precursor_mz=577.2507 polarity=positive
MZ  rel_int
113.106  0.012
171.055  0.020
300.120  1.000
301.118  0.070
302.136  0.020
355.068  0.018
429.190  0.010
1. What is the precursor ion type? [2M+Na]+
2. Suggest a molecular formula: C15H19NO4
3. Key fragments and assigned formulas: 300.120 C15H19NNaO4+
4. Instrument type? Bruker timsTOF Pro 2
5. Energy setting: stepped 20/40/60 eV
6. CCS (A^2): 220.2
